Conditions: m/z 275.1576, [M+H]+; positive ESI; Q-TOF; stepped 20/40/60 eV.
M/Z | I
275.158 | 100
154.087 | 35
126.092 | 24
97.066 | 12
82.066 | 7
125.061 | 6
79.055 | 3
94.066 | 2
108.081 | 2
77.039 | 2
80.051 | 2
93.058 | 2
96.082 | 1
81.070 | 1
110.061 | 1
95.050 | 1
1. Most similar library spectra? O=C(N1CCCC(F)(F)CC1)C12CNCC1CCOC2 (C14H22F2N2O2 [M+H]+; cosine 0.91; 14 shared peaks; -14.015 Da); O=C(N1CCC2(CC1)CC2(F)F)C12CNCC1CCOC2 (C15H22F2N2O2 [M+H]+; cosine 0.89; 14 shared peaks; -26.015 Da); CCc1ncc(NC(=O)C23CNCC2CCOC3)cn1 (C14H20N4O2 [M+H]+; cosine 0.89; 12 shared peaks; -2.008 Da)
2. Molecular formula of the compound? C13H20F2N2O2
3. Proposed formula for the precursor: C13H21F2N2O2+
4. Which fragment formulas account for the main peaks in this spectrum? 154.087 C8H12NO2+, 126.092 C7H12NO+, 125.061 C7H9O2+, 97.066 C6H9O+, 82.066 C5H8N+, 79.055 C6H7+
5. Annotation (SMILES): O=C(N1CCCC(F)(F)C1)C12CNCC1CCOC2
